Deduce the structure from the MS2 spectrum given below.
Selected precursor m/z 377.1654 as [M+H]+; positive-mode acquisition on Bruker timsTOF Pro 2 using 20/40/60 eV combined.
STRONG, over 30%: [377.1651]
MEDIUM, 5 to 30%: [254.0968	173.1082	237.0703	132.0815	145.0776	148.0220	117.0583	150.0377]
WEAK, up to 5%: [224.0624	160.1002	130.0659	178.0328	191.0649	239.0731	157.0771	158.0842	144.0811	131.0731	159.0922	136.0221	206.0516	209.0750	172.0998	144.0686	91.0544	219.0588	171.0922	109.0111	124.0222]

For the [M+H]+ case the neutral comes to 377.1654 - 1.0073 = 376.1581 Da.
Against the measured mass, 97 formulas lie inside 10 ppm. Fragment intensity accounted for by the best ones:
C15H25FN4O4S +0.2 ppm, 89%
C11H24N10OS2 +1.4 ppm, 85%
C18H24N4O3S +3.2 ppm, 90%
C16H21FN8S -3.4 ppm, 84%
The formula C18H24N4O3S best accounts for the observed fragments, at +3.2 ppm and RDBE 9.
How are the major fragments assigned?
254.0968 C11H16N3O2S+, loss of C7H9NO
237.0703 C11H13N2O2S+, loss of C7H12N2O
173.1082 C11H13N2+, loss of C7H12N2O3S
160.1002 C10H12N2+, loss of C8H13N2O3S
150.0377 C8H8NS+, loss of C10H17N3O3
148.0220 C8H6NS+, loss of C10H19N3O3
145.0776 C9H9N2+, loss of C9H16N2O3S
132.0815 C9H10N+, loss of C9H15N3O3S
117.0583 C8H7N+, loss of C10H18N3O3S
The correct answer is 2-{4-[(4,5,6,7-tetrahydro-1,2-benzoxazol-3-yl)methyl]piperazin-1-yl}benzene-1-sulfonamide, C18H24N4O3S, SMILES C1CCc2onc(CN3CCN(c4ccccc4S(N)(=O)=O)CC3)c2C1.
